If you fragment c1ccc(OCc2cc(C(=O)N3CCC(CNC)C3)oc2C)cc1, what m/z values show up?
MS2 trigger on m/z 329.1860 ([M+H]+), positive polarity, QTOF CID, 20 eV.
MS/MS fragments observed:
329.1865;96% "C19H25N2O3+"
235.1447;13% "C13H19N2O2+"
215.0702;11% "C13H11O3+"
141.1025;100% "C7H13N2O+"
95.0492;4% "C6H7O+"
82.0650;3% "C5H8N+"
CCS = 187.2
